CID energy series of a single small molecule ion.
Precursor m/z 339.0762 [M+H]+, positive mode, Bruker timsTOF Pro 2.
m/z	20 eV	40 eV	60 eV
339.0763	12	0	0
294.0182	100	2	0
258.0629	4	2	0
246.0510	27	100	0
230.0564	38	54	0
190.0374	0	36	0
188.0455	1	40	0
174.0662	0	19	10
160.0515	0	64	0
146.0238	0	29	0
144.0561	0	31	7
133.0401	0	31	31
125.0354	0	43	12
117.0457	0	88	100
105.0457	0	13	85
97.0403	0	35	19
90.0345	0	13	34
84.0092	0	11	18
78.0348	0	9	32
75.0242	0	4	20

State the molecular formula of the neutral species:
C13H14N4O5S
Identify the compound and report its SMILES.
Cc1nc(Cn2c(=O)oc3cc(S(=O)(=O)N(C)C)ccc32)no1
